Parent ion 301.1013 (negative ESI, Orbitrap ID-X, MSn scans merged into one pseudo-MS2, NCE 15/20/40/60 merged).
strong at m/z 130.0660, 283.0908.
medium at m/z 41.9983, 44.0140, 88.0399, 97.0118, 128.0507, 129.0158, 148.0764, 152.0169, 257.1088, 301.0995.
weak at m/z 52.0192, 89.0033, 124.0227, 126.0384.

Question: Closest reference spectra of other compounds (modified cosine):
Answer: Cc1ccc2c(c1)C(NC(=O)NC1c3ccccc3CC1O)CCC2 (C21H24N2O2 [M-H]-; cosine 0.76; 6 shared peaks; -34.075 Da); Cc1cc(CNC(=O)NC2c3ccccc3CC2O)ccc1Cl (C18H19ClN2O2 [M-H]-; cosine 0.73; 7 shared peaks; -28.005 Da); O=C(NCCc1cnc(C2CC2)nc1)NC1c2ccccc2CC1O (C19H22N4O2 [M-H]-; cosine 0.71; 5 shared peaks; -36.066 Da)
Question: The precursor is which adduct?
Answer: [M-H]-
Question: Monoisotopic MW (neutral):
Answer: 302.1089
Question: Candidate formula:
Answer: C16H18N2O2S
Question: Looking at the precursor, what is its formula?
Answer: C16H17N2O2S-
Question: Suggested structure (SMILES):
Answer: Cc1ccc(CNC(=O)NC2c3ccccc3CC2O)s1
